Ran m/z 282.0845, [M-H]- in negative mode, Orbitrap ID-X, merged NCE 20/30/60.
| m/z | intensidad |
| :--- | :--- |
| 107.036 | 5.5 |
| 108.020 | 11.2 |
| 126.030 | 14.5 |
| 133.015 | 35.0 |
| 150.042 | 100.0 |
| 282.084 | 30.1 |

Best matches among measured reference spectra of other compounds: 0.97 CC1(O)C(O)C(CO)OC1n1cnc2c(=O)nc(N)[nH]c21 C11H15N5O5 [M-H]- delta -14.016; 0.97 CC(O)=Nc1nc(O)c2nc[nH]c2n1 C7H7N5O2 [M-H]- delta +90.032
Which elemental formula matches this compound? C10H13N5O5
Class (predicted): Nucleosides, nucleotides, and analogues / Purine nucleosides
What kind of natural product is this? Carbohydrates > Nucleosides > Purine nucleos(t)ides
What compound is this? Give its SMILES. Nc1nc(=O)c2ncn(C3OC(CO)C(O)C3O)c2[nH]1
Substance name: guanosine
Known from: Panax ginseng, Ophiocordyceps sinensis and others
